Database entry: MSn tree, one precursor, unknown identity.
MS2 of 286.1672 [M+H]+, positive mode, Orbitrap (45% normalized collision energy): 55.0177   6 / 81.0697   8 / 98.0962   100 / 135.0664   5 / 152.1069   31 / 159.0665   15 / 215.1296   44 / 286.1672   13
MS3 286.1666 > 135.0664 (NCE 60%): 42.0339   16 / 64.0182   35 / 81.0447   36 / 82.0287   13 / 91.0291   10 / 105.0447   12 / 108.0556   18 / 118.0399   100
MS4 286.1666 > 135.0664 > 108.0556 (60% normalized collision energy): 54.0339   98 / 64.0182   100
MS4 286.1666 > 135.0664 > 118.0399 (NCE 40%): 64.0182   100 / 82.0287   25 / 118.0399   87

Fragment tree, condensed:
C15H20N5O+ -(C9H13NO)-> C6H7N4+ -(CHN)-> C5H6N3+
C15H20N5O+ -(C9H13NO)-> C6H7N4+ -(H3N)-> C6H4N3+
Which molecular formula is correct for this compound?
C15H19N5O
Suggested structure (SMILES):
c1cc2c(NC3CCC(C)N(C(=O)C=C)C3)ncnc2[nH]1
